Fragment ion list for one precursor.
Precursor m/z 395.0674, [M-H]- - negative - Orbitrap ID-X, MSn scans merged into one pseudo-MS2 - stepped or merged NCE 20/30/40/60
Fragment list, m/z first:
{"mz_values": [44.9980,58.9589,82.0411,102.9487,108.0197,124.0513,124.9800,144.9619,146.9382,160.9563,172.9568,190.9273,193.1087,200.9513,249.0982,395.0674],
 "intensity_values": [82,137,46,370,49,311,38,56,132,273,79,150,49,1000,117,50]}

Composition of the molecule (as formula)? C17H18Cl2N4O3. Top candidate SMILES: CC(=O)Nc1cnn(C2CCN(C(=O)COc3ccc(Cl)cc3Cl)C2)c1. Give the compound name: N-(1-{1-[2-(2,4-dichlorophenoxy)acetyl]pyrrolidin-3-yl}-1H-pyrazol-4-yl)acetamide.
